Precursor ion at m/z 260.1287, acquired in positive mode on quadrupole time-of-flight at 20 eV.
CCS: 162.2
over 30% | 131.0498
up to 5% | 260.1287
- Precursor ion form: [M+H]+
- Monoisotopic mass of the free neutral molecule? 259.1208
- Formula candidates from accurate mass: C12H18FNO4 (-2.2 ppm), C15H17NO3 (+2.2 ppm), C10H18ClN5O (+5.5 ppm), C9H19F2NO5 (-6.6 ppm); 13 CHNOPSFCl formulas within 10 ppm
- Which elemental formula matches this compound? C15H17NO3
- Major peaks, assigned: 131.0498 C9H7O+
- Substructures: carboxylic acid; tertiary amine; benzene ring; piperidine; furan
- Identify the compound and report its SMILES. O=C(O)C1CCCN(Cc2cc3ccccc3o2)C1
